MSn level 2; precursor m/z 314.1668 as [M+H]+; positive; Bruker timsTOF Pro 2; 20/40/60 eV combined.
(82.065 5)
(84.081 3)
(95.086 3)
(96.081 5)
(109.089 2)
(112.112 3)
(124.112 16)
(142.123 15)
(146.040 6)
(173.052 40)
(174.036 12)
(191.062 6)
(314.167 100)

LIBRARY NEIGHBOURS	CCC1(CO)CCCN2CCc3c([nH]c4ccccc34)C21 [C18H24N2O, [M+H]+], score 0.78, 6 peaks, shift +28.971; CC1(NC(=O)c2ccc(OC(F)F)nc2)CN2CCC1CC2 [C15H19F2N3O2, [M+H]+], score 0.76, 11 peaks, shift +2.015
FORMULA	C18H20FN3O
PRECURSOR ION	C18H21FN3O+
NAME	6-fluoro-N-{3-methyl-1-azabicyclo[2.2.2]octan-3-yl}quinoline-8-carboxamide
SMILES	CC1(NC(=O)c2cc(F)cc3cccnc23)CN2CCC1CC2
